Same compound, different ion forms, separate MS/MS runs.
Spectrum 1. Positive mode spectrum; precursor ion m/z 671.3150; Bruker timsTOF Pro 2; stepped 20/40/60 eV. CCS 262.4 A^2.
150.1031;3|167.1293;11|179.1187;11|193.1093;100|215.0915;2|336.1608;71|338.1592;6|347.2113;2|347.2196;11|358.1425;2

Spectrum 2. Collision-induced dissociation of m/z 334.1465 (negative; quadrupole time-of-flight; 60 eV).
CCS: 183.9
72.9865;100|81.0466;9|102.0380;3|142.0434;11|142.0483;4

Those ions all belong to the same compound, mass 335.1539 from 671.3150 as [2M+H]+, 335.1538 from 334.1465 as [M-H]-.
{"formula": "C14H21N7OS", "fragments": "from the [M-H]- precursor, 142.0434 C5H8N3S-", "smiles": "CCCc1nnc(NC(=O)NCc2nnc3n2CCCCC3)s1", "name": "3-(5-propyl-1,3,4-thiadiazol-2-yl)-1-({5H,6H,7H,8H,9H-[1,2,4]triazolo[4,3-a]azepin-3-yl}methyl)urea"}
